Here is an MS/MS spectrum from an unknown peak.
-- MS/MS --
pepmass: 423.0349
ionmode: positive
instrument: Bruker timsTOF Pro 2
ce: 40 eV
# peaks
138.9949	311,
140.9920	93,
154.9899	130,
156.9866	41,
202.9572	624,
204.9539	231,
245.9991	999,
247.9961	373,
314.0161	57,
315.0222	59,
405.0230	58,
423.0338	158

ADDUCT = [M+H]+
PRECURSOR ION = C17H16ClN4O3S2+
FRAGMENTS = 405.0230 C17H14ClN4O2S2+, 314.0161 C15H9ClN3OS+, 245.9991 C9H9ClNO3S+, 202.9572 C7H4ClO3S+, 138.9949 C7H4ClO+
NEUTRAL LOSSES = H2O (water) to 405.0230
FORMULA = C17H15ClN4O3S2
RDBE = 12
GROUPS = amide, sulfonamide, benzene ring, pyridine, thiazole, aryl chloride
SMILES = CN(C)S(=O)(=O)c1ccc(Cl)c(C(=O)Nc2nc(-c3ccccn3)cs2)c1
NAME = 2-chloro-5-(dimethylsulfamoyl)-N-[4-(pyridin-2-yl)-1,3-thiazol-2-yl]benzamide
